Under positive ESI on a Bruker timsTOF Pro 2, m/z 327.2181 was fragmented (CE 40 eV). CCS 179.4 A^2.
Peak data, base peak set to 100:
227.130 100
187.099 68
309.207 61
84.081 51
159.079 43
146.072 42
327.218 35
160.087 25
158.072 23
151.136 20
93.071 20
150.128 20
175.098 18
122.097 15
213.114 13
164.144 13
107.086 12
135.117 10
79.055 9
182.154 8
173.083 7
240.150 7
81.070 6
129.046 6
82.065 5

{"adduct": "[M+H]+", "formula": "C19H26N4O", "groups": "alcohol, tertiary amine, aniline nitrogen, benzene ring, pyrrolidine, pyrimidine", "smiles": "Nc1nc(CN2CCCC2C2CCCCC2O)nc2ccccc12"}
